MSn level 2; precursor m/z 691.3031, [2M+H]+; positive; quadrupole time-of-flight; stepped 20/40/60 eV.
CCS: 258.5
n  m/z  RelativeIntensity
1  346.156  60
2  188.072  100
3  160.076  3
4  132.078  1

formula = C21H19N3O2
precursor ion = C42H39N6O4+
fragments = 346.156 C21H20N3O2+, 188.072 C11H10NO2+
smiles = CC1(C)C(=O)Nc2cc(C(=O)NC3(c4cccc(C#N)c4)CC3)ccc21
name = N-[1-(3-cyanophenyl)cyclopropyl]-3,3-dimethyl-2-oxo-2,3-dihydro-1H-indole-6-carboxamide
